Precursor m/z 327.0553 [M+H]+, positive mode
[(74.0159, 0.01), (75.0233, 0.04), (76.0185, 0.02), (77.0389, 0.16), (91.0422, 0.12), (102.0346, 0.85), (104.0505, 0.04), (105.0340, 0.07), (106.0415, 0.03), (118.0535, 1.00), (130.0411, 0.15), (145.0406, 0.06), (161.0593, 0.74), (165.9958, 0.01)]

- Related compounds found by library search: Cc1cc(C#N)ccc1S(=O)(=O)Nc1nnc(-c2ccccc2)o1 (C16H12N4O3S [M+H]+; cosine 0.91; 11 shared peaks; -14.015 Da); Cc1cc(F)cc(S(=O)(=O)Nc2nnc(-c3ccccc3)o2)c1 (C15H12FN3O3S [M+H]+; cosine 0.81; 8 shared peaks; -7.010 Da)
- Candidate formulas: C15H10N4O3S (+2.0 ppm), C10H11ClN8OS (+4.7 ppm), C21H11O2P (-5.0 ppm); 104 CHNOPSFCl formulas within 10 ppm
- Top-ranked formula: C15H10N4O3S
- Interpreted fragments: 145.0406 C8H5N2O+, 130.0411 C7H4N3+, 118.0535 C7H6N2+, 102.0346 C7H4N+, 77.0389 C6H5+
- Compound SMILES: c1ccccc1-c1nnc(NS(=O)(=O)c2cccc(C#N)c2)o1
- Instrument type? Bruker timsTOF Pro 2
- Which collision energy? 40 eV
- Collision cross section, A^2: 178.2
